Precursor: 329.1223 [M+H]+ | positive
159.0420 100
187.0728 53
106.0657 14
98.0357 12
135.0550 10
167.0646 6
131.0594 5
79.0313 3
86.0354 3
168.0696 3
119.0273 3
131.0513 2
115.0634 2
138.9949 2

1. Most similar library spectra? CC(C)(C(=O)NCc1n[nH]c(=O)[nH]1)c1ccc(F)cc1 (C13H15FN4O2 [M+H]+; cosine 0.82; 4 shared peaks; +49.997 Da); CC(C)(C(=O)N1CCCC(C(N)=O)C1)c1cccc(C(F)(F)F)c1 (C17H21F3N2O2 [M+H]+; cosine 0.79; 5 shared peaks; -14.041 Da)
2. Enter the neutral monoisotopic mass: 328.1147
3. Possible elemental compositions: C14H15F3N4O2 (+1.0 ppm), C14H21ClN4OS (+7.8 ppm), C11H19F3N4O2S (-9.3 ppm); 62 CHNOPSFCl formulas within 10 ppm
4. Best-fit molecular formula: C14H15F3N4O2
5. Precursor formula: C14H16F3N4O2+
6. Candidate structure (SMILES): CC(C)(C(=O)NCc1n[nH]c(=O)[nH]1)c1cccc(C(F)(F)F)c1
7. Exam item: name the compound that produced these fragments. 2-methyl-N-[(5-oxo-4,5-dihydro-1H-1,2,4-triazol-3-yl)methyl]-2-[3-(trifluoromethyl)phenyl]propanamide
8. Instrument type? Bruker timsTOF Pro 2
9. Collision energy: 40 eV
10. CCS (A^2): 177.8
